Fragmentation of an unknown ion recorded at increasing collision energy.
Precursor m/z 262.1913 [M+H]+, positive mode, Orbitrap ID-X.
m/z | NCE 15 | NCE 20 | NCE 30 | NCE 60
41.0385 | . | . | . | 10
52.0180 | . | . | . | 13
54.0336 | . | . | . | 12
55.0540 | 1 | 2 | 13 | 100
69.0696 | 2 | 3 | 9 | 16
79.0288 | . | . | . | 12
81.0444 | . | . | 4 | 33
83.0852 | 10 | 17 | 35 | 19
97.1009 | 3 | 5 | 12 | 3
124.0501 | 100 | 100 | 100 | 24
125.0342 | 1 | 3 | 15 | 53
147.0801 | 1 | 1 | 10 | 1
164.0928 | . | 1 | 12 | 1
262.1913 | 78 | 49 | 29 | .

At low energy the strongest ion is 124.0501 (C5H6N3O+), but at high energy 55.0540 (C4H7+) outgrows it.
Based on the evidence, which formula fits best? C15H23N3O. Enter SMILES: CC(CCC1CCCCC1)NC(=O)c1cccnn1.
